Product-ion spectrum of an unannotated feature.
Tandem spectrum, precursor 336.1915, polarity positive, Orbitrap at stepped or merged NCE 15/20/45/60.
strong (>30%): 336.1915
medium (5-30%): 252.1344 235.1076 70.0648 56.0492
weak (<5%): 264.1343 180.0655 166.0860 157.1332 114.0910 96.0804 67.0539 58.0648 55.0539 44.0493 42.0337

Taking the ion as [M+H]+, the neutral mass is 336.1915 - 1.0073 = 335.1842 Da.
Within 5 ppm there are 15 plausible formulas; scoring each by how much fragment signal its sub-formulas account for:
C17H25N3O4 -0.8 ppm, 100%
C12H26ClN7O2 +1.7 ppm, 97%
C11H26N7O3P +2.2 ppm, 97%
C10H25N9O2S -2.9 ppm, 100%
C10H22FN9O3 +3.8 ppm, 97%
Result: C17H25N3O4 (-0.8 ppm, RDBE 7). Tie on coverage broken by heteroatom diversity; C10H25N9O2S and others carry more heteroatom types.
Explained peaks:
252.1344 C12H18N3O3+, loss of C5H8O
235.1076 C12H15N2O3+, loss of C5H11NO
157.1332 C8H17N2O+, loss of C9H9NO3
114.0910 C6H12NO+, loss of C11H14N2O3
96.0804 C6H10N+, loss of C11H16N2O4
70.0648 C4H8N+, loss of C13H18N2O4
67.0539 C5H7+, loss of C12H19N3O4
58.0648 C3H8N+, loss of C14H18N2O4
56.0492 C3H6N+, loss of C14H20N2O4
Confirmed: COc1cc(NC(=O)NC2CN(C3CCOCC3)C2)cc(OC)c1 (C17H25N3O4).
